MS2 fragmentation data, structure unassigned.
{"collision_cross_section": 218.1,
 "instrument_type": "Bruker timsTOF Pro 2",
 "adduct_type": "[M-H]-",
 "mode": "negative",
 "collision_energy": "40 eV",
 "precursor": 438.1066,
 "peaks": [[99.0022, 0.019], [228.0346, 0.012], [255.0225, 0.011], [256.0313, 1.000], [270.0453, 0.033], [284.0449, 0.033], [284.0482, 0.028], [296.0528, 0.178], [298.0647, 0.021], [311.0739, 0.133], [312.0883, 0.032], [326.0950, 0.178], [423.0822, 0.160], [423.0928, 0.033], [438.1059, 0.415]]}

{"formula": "C21H21N5O2S2", "smiles": "COc1ccc(-c2cc3nc(CN4CCN(c5nccs5)CC4)[nH]c(=O)c3s2)cc1"}
